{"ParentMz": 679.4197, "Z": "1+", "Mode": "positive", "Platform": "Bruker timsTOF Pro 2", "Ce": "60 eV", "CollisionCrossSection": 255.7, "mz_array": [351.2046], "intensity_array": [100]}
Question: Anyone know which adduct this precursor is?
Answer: [2M+Na]+
Question: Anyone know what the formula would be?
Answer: C20H28N2O2
Question: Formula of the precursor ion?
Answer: C40H56N4NaO4+
